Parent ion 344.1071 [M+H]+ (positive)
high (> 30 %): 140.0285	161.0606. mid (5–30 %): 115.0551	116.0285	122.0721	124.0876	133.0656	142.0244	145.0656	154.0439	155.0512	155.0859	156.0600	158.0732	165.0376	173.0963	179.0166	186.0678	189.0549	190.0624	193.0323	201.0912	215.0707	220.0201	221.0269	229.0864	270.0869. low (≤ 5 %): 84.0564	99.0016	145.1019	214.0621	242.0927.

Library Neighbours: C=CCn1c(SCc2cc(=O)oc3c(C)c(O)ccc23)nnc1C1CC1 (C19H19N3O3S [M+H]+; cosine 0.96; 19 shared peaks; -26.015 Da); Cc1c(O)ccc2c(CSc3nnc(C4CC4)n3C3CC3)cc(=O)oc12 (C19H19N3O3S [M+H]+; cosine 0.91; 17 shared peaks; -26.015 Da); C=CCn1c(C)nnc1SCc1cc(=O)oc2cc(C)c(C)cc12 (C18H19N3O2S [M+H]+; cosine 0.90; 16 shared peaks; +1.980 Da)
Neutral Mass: 343.0991
Formula: C17H17N3O3S
Fragments: 221.0269 C11H9O3S+, 193.0323 C10H9O2S+, 189.0549 C11H9O3+, 165.0376 C9H9OS+, 161.0606 C10H9O2+, 140.0285 C5H6N3S+, 122.0721 C6H8N3+, 116.0285 C3H6N3S+
Rdbe: 11
Smiles: C=CCn1c(C)nnc1SCc1cc(=O)oc2c(C)c(O)ccc12
Instrument: Bruker timsTOF Pro 2
Collision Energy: 40 eV
Ccs: 175.3
